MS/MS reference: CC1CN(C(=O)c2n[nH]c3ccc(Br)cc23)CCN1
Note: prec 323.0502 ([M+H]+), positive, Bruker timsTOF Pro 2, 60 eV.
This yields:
{"Mz": [116.0373, 222.9510, 167.9452, 166.9497, 194.9559, 221.9671, 143.0487, 144.0323, 88.0314, 89.0265, 140.9346, 116.9334], "abundance": [100, 98, 85, 38, 34, 33, 27, 8, 5, 4, 3, 3], "assignment": ["C7H4N2+", "C8H4BrN2O+", "", "", "C7H4BrN2+", "C8H5BrN3+", "", "C8H4N2O+", "", "", "", ""]}
Ion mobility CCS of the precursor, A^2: 172.6
